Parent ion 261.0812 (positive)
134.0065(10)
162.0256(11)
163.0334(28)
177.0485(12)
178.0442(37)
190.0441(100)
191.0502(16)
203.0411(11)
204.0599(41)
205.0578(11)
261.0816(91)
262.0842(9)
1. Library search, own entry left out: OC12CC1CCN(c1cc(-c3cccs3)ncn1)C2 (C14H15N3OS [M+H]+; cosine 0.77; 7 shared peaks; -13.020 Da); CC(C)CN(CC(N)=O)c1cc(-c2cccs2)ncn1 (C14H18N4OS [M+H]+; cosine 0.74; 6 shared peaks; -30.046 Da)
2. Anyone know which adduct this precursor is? [M+H]+
3. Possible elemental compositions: C12H12N4OS (+2.9 ppm), C8H17FO6S (+3.6 ppm), C17H9FN2 (-4.0 ppm), C7H12F4N4S (+7.9 ppm), C11H16O5S (+8.0 ppm); 31 CHNOPSFCl formulas within 10 ppm
4. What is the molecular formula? C12H12N4OS
5. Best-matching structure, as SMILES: O=C1CN(c2cc(-c3cccs3)ncn2)CCN1
6. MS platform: Bruker timsTOF Pro 2
7. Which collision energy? 40 eV
8. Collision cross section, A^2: 159.6
